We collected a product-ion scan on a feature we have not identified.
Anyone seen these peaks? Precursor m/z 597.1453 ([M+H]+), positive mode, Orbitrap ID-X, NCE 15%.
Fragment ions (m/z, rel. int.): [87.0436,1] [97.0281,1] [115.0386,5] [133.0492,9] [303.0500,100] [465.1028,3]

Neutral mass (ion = [M+H]+): 597.1453 - 1.0073 = 596.1380 Da.
Within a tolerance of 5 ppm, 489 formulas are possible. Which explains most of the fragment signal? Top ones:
C21H25N8O11P 0.0 ppm, 100%
C29H31Cl2FO8 0.0 ppm, 100%
C26H28O16 +0.5 ppm, 100%
Tie-break: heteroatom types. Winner C26H28O16 (+0.5 ppm, RDBE 13); runner-up C21H25N8O11P needs more element kinds.
Interpretation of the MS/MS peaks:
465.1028 C21H21O12+, loss of an anhydropentose (C5H8O4)
303.0500 C15H11O7+, loss of C11H18O9
133.0492 C5H9O4+, loss of C21H20O12
115.0386 C5H7O3+, loss of C21H22O13
Note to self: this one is O=c1c(OC2OC(CO)C(O)C(O)C2OC2OCC(O)(CO)C2O)c(-c2ccc(O)c(O)c2)oc2cc(O)cc(O)c12, C26H28O16.
Anyone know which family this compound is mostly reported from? Asteraceae
